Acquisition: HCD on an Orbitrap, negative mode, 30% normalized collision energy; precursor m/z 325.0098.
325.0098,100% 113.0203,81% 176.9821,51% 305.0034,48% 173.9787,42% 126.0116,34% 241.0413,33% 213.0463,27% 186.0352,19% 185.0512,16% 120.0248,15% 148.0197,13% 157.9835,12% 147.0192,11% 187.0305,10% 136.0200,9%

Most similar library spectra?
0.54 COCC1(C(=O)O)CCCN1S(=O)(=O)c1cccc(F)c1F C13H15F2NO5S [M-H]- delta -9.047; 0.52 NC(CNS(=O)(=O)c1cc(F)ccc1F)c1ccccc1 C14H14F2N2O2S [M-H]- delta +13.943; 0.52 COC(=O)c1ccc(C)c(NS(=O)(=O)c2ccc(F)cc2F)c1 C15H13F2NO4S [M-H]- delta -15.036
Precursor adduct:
[M-H]-
Possible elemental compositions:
C13H8F2N2O4S (-0.6 ppm), C11H2F4N6O2 (-1.4 ppm), C6H11ClF3N4O4P (+3.8 ppm); 58 CHNOPSFCl formulas within 5 ppm
Elemental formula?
C13H8F2N2O4S
Can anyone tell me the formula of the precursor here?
C13H7F2N2O4S-
Loss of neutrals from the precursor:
FH (hydrogen fluoride) to 305.0034
Hydrogen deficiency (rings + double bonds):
10
Structural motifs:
sulfonamide; benzene ring; furan; aryl fluoride
Which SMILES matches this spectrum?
O=S(=O)(Nc1cc(-c2ccoc2)no1)c1ccc(F)cc1F
Q: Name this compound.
2,4-DIFLUORO-N-[3-(FURAN-3-YL)-1,2-OXAZOL-5-YL]BENZENE-1-SULFONAMIDE
